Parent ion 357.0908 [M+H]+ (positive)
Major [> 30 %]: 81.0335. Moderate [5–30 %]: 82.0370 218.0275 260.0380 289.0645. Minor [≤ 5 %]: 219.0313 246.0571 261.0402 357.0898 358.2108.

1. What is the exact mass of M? 356.0831
2. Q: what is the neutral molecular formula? C18H16N2O4S
3. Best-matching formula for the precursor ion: C18H17N2O4S+
4. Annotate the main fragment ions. 289.0645 C14H13N2O3S+; 260.0380 C13H10NO3S+; 218.0275 C11H8NO2S+; 81.0335 C5H5O+
5. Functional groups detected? amide; aniline nitrogen; sulfonamide; benzene ring; furan
6. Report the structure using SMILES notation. O=C(CCN1c2cccc3cccc(c23)S1(=O)=O)NCc1ccco1
7. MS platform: Bruker timsTOF Pro 2
8. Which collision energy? 20 eV
9. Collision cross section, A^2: 178.0
